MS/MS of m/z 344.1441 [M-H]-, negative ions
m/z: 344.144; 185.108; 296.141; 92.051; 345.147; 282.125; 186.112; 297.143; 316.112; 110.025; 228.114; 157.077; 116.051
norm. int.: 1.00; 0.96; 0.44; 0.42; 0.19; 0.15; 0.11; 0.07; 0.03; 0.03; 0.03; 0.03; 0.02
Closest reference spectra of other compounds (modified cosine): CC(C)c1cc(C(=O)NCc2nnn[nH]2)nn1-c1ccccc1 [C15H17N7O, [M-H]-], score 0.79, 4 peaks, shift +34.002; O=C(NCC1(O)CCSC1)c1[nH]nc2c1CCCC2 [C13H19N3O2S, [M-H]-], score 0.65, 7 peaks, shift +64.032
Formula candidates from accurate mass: C18H23N3O2S (+0.8 ppm), C16H28NO3PS (-4.0 ppm), C16H22F3N3S (+7.9 ppm); 57 CHNOPSFCl formulas within 10 ppm
Write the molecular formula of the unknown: C18H23N3O2S
Name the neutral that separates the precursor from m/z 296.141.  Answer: CH4S
Structure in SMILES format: C1SCCC1(O)CNC(=O)c1cnn(-c2ccccc2)c1CCC
Which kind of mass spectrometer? Bruker timsTOF Pro 2
Energy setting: stepped 20/40/60 eV
Collision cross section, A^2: 188.1
